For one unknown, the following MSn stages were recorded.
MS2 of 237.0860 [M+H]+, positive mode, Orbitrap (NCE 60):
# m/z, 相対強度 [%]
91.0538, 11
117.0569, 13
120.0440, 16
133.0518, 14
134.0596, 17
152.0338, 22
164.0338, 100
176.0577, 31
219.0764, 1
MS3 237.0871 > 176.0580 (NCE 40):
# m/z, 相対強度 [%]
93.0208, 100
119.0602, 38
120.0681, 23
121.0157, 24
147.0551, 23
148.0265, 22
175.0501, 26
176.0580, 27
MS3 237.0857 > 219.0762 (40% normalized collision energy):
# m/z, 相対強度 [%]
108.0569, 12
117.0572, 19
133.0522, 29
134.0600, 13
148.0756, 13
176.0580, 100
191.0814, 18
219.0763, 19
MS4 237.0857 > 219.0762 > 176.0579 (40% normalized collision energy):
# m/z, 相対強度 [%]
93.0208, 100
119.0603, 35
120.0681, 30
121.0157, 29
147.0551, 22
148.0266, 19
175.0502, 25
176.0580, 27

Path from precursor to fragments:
C11H13N2O4+ -(C2H5O2)-> C9H8N2O2+
C11H13N2O4+ -(H2O)-> C11H11N2O3+ -(C2H3O)-> C9H8N2O2+
FORMULA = C11H12N2O4
SMILES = COc1ccc(C(=O)O)cc1N1CCNC1=O
